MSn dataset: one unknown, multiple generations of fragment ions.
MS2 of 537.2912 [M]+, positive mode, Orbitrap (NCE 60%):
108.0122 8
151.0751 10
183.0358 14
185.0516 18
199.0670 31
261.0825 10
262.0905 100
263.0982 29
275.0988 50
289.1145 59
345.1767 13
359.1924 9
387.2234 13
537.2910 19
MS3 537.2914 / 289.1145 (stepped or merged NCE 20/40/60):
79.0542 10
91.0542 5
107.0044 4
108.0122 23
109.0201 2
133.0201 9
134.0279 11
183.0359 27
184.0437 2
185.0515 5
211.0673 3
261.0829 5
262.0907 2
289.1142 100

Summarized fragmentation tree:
C36H42O2P+, minus C16H24O2 gives C20H18P+
Q: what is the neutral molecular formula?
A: C36H42O2P+
Q: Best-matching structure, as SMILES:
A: CC1=C(C)C(=O)C(CCCCCCCCCC[P+](c2ccccc2)(c2ccccc2)c2ccccc2)=CC1=O
Q: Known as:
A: SKQ-1 ion
